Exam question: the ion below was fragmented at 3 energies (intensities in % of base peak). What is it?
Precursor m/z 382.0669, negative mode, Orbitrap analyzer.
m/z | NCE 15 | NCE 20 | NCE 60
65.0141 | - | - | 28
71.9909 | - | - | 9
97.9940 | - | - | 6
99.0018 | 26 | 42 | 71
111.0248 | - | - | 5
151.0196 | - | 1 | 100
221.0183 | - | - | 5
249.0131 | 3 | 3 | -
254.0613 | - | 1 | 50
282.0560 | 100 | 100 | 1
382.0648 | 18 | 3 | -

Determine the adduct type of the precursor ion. [M-H]-. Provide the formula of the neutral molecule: C19H14FN3O3S. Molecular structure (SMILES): O=C(Nc1nccs1)C(c1cc(F)ccc1O)N1Cc2ccccc2C1=O.
